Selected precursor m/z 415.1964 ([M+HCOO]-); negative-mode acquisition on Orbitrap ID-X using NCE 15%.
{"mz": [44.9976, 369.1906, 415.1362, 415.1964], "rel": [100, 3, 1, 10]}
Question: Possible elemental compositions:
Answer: C18H25F3N4O (+0.4 ppm), C13H31FN6OS2 (-0.8 ppm), C15H35ClN4S2 (-2.6 ppm), C11H22F4N10 (+4.6 ppm); 30 CHNOPSFCl formulas within 5 ppm
Question: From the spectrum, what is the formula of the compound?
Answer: C18H25F3N4O
Question: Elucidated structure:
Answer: O=C(NCc1ccnc(N2CCCC2)c1)NC1CCC(C(F)(F)F)CC1
Question: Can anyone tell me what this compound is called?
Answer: 1-{[2-(pyrrolidin-1-yl)pyridin-4-yl]methyl}-3-[4-(trifluoromethyl)cyclohexyl]urea
